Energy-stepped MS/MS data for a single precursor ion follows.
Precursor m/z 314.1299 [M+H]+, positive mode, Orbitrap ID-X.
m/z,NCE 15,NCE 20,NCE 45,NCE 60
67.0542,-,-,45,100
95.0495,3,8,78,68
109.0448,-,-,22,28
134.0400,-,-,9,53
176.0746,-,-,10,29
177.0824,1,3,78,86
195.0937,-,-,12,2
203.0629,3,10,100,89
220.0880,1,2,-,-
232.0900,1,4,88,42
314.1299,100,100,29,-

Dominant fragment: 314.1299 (C17H17FN3O2+) at low energy, 67.0542 (C5H7+) at high energy.
FRAGMENTS	232.0900 C12H11FN3O+; 203.0629 C11H8FN2O+; 177.0824 C10H10FN2+; 176.0746 C10H9FN2+; 109.0448 C7H6F+; 95.0495 C6H7O+; 67.0542 C5H7+
FORMULA	C17H16FN3O2
SMILES	Cn1nc(-c2ccc(F)cc2)cc1C(=O)NCCc1ccoc1
